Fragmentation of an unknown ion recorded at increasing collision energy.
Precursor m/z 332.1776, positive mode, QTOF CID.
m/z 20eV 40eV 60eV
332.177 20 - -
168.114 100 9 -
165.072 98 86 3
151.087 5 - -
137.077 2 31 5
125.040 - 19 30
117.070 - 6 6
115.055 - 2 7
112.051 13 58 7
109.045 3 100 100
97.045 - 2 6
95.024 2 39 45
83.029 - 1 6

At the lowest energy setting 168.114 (C8H14N3O+) is the base peak; at the highest, 109.045 (C7H6F+) is.
ADDUCT: [M+H]+
FRAGMENTS: 168.114 C8H14N3O+, 165.072 C10H10FO+, 137.077 C9H10F+, 125.040 C7H6FO+, 112.051 C4H6N3O+, 109.045 C7H6F+, 95.024 C4H3N2O+
FORMULA: C18H22FN3O2
SMILES: CC(C)(C)n1cc(C(=O)NC2CCCOc3ccc(F)cc32)cn1
